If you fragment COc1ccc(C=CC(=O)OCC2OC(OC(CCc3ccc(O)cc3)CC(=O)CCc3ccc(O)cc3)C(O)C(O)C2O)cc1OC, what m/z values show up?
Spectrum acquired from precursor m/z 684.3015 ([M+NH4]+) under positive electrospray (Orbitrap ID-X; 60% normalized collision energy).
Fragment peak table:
81.034 3
105.070 2
107.049 5
132.057 4
133.065 4
148.052 11
160.052 4
163.076 36
176.047 4
191.071 100
